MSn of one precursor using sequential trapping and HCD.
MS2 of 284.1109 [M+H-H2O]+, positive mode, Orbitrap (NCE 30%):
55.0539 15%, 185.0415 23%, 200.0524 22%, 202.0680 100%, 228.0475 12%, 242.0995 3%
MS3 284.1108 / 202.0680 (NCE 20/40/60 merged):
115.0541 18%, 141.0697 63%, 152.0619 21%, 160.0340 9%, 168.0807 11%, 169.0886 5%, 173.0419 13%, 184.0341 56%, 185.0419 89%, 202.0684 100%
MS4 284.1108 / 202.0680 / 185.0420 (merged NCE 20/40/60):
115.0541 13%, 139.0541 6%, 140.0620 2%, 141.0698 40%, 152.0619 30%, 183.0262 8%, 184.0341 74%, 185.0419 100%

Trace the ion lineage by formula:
C17H18NOS+, minus C5H6O gives C12H12NS+, minus H3N gives C12H9S+
Which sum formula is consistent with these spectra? C17H19NO2S
Identify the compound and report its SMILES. C(O)(CNC(=O)CC1CC1)c1ccc(-c2cccs2)cc1
